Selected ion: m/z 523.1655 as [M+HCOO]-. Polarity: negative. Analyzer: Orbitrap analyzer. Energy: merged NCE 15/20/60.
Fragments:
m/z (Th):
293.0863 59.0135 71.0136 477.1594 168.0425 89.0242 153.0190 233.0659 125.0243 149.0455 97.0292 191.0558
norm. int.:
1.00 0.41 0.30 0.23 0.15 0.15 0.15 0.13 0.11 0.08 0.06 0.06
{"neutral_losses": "CH2O2 (formic acid from the adduct) to 477.1594", "formula": "C20H30O13", "class": "Carbohydrates and carbohydrate conjugates", "smiles": "COc1cc(OC2OC(COC3OCC(O)(CO)C3O)C(O)C(O)C2O)cc(OC)c1OC", "name": "Kelampayoside A"}
